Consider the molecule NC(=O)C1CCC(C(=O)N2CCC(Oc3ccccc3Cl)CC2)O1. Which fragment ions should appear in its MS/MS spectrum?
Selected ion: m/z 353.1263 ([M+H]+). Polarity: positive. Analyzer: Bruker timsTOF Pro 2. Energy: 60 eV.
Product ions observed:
over 30%: 82.066 [C5H8N+]; 84.081 [C5H10N+]; 96.082 [C6H10N+]; 110.097 [C7H12N+]; 111.000 [C6H4Cl+]; 124.113 [C8H14N+]; 141.011 [C7H6ClO+]; 145.065 [C10H9O+]
CCS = 182.4
